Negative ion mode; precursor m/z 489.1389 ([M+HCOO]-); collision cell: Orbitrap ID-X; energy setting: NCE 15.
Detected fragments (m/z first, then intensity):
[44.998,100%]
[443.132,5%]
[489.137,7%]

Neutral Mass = 444.1407
Formula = C24H25FO5S
Rdbe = 12
Smiles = Cc1ccc(C2OC(CO)C(O)C(O)C2O)cc1Cc1ccc(-c2ccc(F)cc2)s1
Name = Canagliflozin
